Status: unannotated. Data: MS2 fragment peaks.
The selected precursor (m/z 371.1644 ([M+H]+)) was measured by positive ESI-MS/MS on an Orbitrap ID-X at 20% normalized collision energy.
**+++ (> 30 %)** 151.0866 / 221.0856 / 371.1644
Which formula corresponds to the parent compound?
C18H22N6OS
Which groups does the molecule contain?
amide, piperazine, thiophene, pyrazole, pyrimidine
Connectivity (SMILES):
CC(C)(C)c1[nH]ncc1C(=O)N1CCN(c2ncnc3sccc23)CC1
